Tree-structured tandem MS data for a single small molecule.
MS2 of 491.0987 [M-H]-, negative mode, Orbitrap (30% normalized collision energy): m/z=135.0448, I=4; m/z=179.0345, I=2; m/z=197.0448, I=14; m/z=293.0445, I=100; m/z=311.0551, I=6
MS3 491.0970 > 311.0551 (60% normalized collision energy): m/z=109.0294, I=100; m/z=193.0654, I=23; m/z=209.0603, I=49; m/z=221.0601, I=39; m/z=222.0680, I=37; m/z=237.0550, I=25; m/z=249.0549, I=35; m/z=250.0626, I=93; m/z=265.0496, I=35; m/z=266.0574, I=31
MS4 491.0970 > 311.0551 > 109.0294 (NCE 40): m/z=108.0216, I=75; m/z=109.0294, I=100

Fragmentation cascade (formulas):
C26H19O10- -(C9H8O4)-> C17H11O6- -(C11H6O4)-> C6H5O2-
Formula	C26H20O10
Np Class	Shikimates and Phenylpropanoids > Lignans
Name	Salvianolic acid C
Smiles	O=C(C=Cc1ccc(O)c2oc(-c3ccc(O)c(O)c3)cc12)OC(Cc1ccc(O)c(O)c1)C(=O)O
Reported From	Salvia miltiorrhiza, Salvia prionitis and others
